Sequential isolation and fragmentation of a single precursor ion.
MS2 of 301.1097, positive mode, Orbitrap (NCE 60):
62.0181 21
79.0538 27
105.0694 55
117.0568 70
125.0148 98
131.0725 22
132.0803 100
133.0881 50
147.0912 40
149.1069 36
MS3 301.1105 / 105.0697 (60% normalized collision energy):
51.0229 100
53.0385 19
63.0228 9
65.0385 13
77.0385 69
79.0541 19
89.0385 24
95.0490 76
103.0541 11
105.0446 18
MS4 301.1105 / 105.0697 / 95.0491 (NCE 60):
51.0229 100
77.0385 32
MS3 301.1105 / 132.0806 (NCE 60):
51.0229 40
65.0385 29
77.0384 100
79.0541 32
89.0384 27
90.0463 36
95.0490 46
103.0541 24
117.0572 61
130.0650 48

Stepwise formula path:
C17H18ClN2O+, minus C8H8ClNO gives C9H10N+
{"adduct": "[M+H]+", "formula": "C17H17ClN2O", "smiles": "O=C(Cc1ccc(Cl)cc1)NCc1cncc(C2CC2)c1"}
